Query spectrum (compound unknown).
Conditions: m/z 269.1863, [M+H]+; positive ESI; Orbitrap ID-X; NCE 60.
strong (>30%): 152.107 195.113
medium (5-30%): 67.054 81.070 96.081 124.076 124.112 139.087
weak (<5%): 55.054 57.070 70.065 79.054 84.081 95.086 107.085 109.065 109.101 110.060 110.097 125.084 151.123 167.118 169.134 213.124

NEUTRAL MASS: 268.1787
PRECURSOR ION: C14H25N2O3+
FRAGMENTS: 195.113 C10H15N2O2+, 152.107 C9H14NO+, 139.087 C7H11N2O+, 124.112 C8H14N+, 124.076 C7H10NO+, 96.081 C6H10N+, 81.070 C6H9+, 67.054 C5H7+
DIAGNOSTIC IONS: 84.081 = tetrahydropyridinium (piperidine type)
FORMULA: C14H24N2O3
RDBE: 4
GROUPS: lactam, carbamate, piperidine
SMILES: CC(C)(C)OC(=O)N1CCC2(CCCNC2=O)CC1
